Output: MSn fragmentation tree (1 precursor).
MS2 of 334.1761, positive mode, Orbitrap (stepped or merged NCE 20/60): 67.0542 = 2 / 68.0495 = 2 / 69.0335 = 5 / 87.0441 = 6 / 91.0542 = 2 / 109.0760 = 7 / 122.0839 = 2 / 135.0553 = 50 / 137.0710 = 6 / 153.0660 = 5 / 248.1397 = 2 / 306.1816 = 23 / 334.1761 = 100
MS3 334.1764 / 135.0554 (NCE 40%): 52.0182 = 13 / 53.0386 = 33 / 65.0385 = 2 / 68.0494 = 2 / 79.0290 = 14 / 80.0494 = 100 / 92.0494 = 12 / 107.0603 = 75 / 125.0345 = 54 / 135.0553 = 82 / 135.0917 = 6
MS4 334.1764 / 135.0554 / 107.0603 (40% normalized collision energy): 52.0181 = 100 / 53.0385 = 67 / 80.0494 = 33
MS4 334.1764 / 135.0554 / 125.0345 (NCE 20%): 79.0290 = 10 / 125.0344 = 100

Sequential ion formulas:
C17H24N3O4+, minus C10H17NO3 gives C7H7N2O+, minus CO gives C6H7N2+
How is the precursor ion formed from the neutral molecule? [M+H]+
Assigned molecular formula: C17H23N3O4
In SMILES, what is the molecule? O=C(O)C1CCC(C2CCN(C(=O)c3cnc4n3CCC4)CC2)O1
